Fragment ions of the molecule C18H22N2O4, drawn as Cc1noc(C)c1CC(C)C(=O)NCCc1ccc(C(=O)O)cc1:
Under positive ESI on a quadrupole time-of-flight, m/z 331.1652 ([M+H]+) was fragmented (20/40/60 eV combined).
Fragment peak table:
strong (>30%): 103.0547 [C8H7+] 131.0498 [C9H7O+] 313.1554 [C18H21N2O3+]
medium (5-30%): 77.0384 [C6H5+] 105.0700 [C8H9+]
weak (<5%): 79.0542 [C6H7+] 110.0604 [C6H8NO+] 138.0917 [C8H12NO+] 148.0764 [C9H10NO+] 149.0599 [C9H9O2+] 166.0866 [C9H12NO2+] 331.1662 [C18H23N2O4+]
